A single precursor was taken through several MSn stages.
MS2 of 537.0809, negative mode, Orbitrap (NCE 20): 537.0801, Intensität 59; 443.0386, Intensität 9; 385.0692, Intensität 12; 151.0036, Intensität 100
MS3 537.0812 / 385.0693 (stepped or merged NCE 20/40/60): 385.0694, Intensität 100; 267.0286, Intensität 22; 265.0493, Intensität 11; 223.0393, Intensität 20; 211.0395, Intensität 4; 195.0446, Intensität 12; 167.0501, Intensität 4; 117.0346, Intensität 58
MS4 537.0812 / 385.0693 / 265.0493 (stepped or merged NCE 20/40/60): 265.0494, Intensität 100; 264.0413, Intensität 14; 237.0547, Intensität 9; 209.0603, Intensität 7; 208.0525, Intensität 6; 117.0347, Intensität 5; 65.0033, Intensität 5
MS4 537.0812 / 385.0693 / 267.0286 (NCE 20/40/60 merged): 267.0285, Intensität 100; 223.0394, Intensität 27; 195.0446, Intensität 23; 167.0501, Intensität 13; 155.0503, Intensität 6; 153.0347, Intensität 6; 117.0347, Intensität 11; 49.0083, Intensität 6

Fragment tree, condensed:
C30H17O10-, minus C7H4O4 gives C23H13O6-, minus C8H6O gives C15H7O5-
adduct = [M-H]-
formula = C30H18O10
name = 3,8'-Biapigenin
smiles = O=c1c(-c2c(O)cc(O)c3c(=O)cc(-c4ccc(O)cc4)oc23)c(-c2ccc(O)cc2)oc2cc(O)cc(O)c12
